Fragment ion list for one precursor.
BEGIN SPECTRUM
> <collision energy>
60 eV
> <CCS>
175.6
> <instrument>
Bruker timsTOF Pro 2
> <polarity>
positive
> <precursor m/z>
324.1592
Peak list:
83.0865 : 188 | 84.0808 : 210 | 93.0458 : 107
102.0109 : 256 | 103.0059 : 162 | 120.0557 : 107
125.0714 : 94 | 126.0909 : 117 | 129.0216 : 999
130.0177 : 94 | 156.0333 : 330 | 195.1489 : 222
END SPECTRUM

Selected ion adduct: [M+H]+. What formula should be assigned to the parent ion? C15H23ClN5O+. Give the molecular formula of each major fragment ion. 195.1489 C11H19N2O+; 156.0333 C6H7ClN3+; 84.0808 C5H10N+. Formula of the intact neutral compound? C15H22ClN5O. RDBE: 7. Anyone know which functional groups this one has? urea; piperidine; piperazine; pyrimidine; aryl chloride. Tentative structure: CC1CCN(C(=O)N2CCN(c3ncncc3Cl)CC2)CC1.
